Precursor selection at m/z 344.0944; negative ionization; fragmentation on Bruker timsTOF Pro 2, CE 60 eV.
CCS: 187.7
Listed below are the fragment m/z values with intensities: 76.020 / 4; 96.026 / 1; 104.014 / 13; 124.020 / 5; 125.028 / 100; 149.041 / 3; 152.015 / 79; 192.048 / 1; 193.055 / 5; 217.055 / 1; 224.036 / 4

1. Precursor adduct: [M-H]-
2. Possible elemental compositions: C9H18F2N5O5P (+0.9 ppm), C18H16FNO5 (+1.2 ppm), C11H13F6N5O (-2.2 ppm), C13H17ClF5N3 (-4.2 ppm), C14H17F6NS (+8.9 ppm); 81 CHNOPSFCl formulas within 10 ppm
3. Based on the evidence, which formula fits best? C18H16FNO5
4. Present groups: carboxylic acid, amide, methoxy, benzene ring, aryl fluoride
5. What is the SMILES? COc1ccccc1Oc1ccc(NC(=O)C2(C(=O)O)CC2)cc1F
